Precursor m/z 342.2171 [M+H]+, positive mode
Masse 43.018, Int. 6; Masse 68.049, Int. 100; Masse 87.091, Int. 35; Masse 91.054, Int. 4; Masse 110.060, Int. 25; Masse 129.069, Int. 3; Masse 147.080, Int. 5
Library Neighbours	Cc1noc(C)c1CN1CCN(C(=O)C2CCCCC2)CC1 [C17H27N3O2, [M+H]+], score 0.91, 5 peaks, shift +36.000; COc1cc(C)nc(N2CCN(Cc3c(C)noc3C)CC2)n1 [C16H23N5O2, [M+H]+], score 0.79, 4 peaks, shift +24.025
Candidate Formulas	C10H25F2N9O2 (-0.3 ppm), C20H27N3O2 (-1.5 ppm), C15H27F4N3O (+2.3 ppm), C13H24FN9O (+3.0 ppm), C13H27N9S (-3.5 ppm); 15 CHNOPSFCl formulas within 5 ppm
Formula	C20H27N3O2
Precursor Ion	C20H28N3O2+
Fragments	147.080 C10H11O+; 110.060 C6H8NO+; 87.091 C4H11N2+; 68.049 C4H6N+; 43.018 C2H3O+
Smiles	C(CC(=O)N1CCN(Cc2c(C)noc2C)CC1)Cc1ccccc1
Instrument	Orbitrap ID-X
Collision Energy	60% (normalized)
